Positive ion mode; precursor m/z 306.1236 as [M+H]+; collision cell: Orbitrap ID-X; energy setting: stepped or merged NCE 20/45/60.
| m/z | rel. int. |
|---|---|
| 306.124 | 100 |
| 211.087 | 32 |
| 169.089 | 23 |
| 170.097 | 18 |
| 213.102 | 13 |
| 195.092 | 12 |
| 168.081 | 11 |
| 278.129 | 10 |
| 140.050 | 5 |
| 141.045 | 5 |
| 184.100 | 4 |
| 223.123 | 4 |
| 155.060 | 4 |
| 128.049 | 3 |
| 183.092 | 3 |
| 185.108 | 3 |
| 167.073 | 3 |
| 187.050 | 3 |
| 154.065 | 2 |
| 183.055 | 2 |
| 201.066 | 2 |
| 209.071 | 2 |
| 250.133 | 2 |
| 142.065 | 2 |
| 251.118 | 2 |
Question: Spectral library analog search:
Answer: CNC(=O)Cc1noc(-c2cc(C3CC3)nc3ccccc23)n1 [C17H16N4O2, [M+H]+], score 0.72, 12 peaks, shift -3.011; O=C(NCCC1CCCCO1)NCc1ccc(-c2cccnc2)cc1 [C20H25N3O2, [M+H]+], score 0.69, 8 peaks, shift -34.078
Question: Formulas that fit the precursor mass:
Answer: C18H15N3O2 (-0.3 ppm), C10H17ClFN7O (-1.3 ppm), C15H19ClF3N (+1.7 ppm), C12H21Cl2N5 (-3.5 ppm), C8H21FN3O6P (+3.7 ppm); 19 CHNOPSFCl formulas within 5 ppm
Question: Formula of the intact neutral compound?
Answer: C18H15N3O2
Question: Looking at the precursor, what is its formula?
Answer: C18H16N3O2+
Question: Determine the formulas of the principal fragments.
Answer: 211.087 C13H11N2O+, 170.097 C12H12N+, 169.089 C12H11N+
Question: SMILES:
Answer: O=C(NN=Cc1ccoc1)c1cc(C2CC2)nc2ccccc12
